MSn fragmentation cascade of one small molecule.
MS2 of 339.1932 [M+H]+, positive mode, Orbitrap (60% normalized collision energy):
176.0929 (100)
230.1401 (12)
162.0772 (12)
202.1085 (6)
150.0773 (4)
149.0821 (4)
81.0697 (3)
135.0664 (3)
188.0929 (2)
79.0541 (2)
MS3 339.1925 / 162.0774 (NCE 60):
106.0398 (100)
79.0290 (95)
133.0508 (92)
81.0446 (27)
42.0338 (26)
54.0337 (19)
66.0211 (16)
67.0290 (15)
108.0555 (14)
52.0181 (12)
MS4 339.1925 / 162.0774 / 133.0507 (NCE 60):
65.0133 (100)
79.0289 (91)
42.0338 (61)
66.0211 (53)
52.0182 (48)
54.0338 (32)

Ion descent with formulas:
C18H23N6O+, minus C11H15NO gives C7H8N5+, minus CH3N gives C6H5N4+
Question: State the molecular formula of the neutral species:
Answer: C18H22N6O
Question: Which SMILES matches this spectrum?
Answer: Cc1cccc(OCC2CCCN(c3ncnc4c3ncn4C)C2)n1
